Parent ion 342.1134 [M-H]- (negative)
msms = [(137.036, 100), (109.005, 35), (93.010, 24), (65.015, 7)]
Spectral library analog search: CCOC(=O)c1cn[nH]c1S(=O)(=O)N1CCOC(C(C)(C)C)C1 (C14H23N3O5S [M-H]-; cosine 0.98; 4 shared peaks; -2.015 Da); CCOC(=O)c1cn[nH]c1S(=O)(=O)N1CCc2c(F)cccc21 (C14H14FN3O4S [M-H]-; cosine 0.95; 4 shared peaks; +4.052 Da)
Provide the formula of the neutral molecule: C14H21N3O5S
Annotation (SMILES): CCOC(=O)c1cn[nH]c1S(=O)(=O)N1CCC2CCC(O)C1C2
Name: ethyl 5-({8-hydroxy-2-azabicyclo[3.3.1]nonan-2-yl}sulfonyl)-1H-pyrazole-4-carboxylate
MS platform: Bruker timsTOF Pro 2
Energy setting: 60 eV
Collision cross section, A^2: 176.6
